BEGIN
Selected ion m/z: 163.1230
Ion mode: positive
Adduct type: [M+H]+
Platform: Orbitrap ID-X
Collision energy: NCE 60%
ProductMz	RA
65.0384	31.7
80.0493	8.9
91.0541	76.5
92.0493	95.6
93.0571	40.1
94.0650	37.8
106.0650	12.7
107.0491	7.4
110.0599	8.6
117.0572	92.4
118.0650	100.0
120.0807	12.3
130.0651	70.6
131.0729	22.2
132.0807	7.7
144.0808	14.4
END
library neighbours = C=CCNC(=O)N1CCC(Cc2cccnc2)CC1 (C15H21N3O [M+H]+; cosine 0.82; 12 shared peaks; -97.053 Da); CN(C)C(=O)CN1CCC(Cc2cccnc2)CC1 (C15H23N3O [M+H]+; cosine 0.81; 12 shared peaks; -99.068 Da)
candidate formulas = C10H14N2 (+0.2 ppm)
formula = C10H14N2
precursor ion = C10H15N2+
fragments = 130.0651 C9H8N+, 118.0650 C8H8N+, 117.0572 C8H7N+, 92.0493 C6H6N+, 91.0541 C7H7+
class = Alkaloids and derivatives
smiles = c1cncc(C2CCCCN2)c1
name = 3-(piperidin-2-yl)pyridine
